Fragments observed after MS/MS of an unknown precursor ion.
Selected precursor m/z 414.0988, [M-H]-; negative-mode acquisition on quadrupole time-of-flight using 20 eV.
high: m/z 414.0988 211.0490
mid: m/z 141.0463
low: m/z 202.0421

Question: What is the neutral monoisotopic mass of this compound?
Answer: 415.1056
Question: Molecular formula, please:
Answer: C20H13F4N5O
Question: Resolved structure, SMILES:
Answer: O=C(Nc1ccc(-n2cccn2)c(F)c1)c1cnn(-c2ccccc2)c1C(F)(F)F
